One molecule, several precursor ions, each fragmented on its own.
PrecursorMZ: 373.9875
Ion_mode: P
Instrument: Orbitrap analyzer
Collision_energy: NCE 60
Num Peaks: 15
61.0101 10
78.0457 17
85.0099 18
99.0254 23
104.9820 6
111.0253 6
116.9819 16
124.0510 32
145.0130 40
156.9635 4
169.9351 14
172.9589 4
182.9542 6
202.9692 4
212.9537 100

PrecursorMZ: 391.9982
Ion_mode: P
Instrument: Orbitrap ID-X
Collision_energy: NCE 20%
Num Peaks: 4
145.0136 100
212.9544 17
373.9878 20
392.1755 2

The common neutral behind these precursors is 390.9908 from 373.9875 as [M+H-H2O]+, 390.9909 from 391.9982 as [M+H]+.
1. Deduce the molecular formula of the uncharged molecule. C14H18BrNO3S2
2. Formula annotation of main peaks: from the [M+H-H2O]+ precursor, 212.9537 C8H6BrO2+; 145.0130 C6H9S2+; 99.0254 C5H7S+; 85.0099 C4H5S+; 78.0457 C6H6+
3. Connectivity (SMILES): COc1ccc(Br)c(C(=O)NCC2(O)CSCCSC2)c1
